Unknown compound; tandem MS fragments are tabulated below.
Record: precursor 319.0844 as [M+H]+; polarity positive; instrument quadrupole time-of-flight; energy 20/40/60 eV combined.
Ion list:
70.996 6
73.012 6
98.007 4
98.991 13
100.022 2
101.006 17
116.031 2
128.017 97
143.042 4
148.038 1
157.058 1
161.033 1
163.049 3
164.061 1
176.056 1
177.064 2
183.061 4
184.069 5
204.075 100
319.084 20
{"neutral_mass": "318.0762", "precursor_ion": "C12H14F3N4OS+", "fragments": "204.075 C8H9F3N3+; 184.069 C8H8F2N3+; 128.017 C5H6NOS+; 98.991 C4H3OS+", "formula": "C12H13F3N4OS", "rdbe": "7", "groups": "methoxy; aniline nitrogen; pyrimidine; trifluoromethyl", "smiles": "COc1nscc1CN(C)c1nc(C)cc(C(F)(F)F)n1"}
